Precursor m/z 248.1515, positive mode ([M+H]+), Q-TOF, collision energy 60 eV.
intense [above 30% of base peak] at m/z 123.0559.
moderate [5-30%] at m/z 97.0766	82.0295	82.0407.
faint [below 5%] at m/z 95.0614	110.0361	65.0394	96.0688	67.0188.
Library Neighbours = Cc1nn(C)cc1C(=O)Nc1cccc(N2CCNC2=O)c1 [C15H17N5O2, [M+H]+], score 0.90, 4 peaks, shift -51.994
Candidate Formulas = C9H18FN5O2 (-0.9 ppm), C12H17N5O (+3.7 ppm), C12H25NS2 (+5.6 ppm), C11H21NO5 (+9.1 ppm), C9H21N5OS (-9.9 ppm); 8 CHNOPSFCl formulas within 10 ppm
Formula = C12H17N5O
Fragments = 123.0559 C6H7N2O+, 97.0766 C5H9N2+, 82.0407 C3H4N3+
Smiles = CCCn1nc(C)c(C(=O)Nc2cn[nH]c2)c1C
